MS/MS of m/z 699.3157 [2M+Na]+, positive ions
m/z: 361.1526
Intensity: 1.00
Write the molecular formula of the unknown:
C20H22N2O3
MS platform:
Bruker timsTOF Pro 2
CE:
20 eV
CCS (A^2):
267.8
